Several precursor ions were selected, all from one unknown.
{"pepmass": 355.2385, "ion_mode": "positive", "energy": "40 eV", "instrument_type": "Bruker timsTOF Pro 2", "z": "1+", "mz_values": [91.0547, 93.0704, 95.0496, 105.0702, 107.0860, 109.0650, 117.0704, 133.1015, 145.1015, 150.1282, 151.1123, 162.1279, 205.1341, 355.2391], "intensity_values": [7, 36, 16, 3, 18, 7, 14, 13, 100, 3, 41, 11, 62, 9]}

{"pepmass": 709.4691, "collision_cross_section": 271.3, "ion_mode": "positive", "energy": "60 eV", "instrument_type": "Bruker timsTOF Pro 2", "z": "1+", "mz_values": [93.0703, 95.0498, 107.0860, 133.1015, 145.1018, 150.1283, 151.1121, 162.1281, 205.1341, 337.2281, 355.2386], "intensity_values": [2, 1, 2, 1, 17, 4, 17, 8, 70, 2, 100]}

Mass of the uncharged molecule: 354.2312 from 355.2385 as [M+H]+; 354.2309 from 709.4691 as [2M+H]+.
Question: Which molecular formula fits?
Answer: C22H30N2O2
Question: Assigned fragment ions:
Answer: from the [2M+H]+ precursor, 355.2386 C22H31N2O2+; 205.1341 C12H17N2O+; 162.1281 C11H16N+; 151.1121 C10H15O+; 145.1018 C11H13+
Question: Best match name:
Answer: 3-[2-(2,3-dihydro-1H-inden-2-yl)ethyl]-1-(3-hydroxyadamantan-1-yl)urea
Question: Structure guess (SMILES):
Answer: O=C(NCCC1Cc2ccccc2C1)NC12CC3CC(CC(O)(C3)C1)C2
